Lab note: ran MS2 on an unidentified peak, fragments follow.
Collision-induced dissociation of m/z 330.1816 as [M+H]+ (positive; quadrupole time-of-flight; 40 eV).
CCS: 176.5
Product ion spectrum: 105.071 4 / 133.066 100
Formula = C18H23N3O3
Groups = alcohol; tertiary amine; benzene ring; piperidine
Smiles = Cc1noc(CC2(O)CCCN(Cc3ccc4c(c3)CCO4)C2)n1
